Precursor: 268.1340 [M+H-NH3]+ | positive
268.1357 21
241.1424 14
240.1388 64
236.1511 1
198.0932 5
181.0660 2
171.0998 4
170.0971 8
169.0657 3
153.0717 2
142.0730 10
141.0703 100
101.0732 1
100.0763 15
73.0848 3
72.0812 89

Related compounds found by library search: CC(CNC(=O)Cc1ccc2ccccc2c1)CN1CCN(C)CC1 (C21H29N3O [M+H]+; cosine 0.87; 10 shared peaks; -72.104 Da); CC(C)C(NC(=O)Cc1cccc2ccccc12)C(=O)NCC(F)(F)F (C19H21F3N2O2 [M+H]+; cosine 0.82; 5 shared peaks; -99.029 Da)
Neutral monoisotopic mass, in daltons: 284.1525
Formulas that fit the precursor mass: C12H23F3N2S (-0.5 ppm), C17H20N2O2 (+2.8 ppm), C7H18F2N8O2 (+4.2 ppm), C12H26FO4P (-7.0 ppm); 23 CHNOPSFCl formulas within 10 ppm
Identify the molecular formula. C17H20N2O2
Fragment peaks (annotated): 240.1388 C16H18NO+; 198.0932 C13H12NO+; 170.0971 C12H12N+; 169.0657 C12H9O+; 141.0703 C11H9+; 100.0763 C5H10NO+; 72.0812 C4H10N+
Identify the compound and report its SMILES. CC(C)(CNC(=O)Cc1cccc2ccccc12)C(N)=O
Compound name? 2,2-dimethyl-3-[2-(naphthalen-1-yl)acetamido]propanamide
Instrument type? Bruker timsTOF Pro 2
Energy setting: 20 eV
